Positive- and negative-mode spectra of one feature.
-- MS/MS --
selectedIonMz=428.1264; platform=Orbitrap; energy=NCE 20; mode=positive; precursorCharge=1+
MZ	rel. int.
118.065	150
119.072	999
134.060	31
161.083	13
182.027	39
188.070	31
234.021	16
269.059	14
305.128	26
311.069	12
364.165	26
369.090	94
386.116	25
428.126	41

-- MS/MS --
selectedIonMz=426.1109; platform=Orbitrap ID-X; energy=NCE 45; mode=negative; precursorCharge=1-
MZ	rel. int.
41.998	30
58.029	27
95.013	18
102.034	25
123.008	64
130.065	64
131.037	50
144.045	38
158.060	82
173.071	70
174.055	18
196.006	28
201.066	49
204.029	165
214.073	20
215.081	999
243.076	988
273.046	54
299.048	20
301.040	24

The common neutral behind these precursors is 427.1191 from 428.1264 as [M+H]+, 427.1182 from 426.1109 as [M-H]-.
Which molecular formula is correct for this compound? C21H21N3O5S
Label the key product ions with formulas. from the [M-H]- precursor, 243.076 C13H11N2O3-; 215.081 C12H11N2O2-; 201.066 C11H9N2O2-; 173.071 C10H9N2O-; 41.998 CNO-
Assigned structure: COc1ccc(-c2c(C)noc2NC(C)=O)cc1S(=O)(=O)N1CCc2ccccc21
Library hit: N-{4-[3-(2,3-DIHYDRO-1H-INDOLE-1-SULFONYL)-4-METHOXYPHENYL]-3-METHYL-1,2-OXAZOL-5-YL}ACETAMIDE
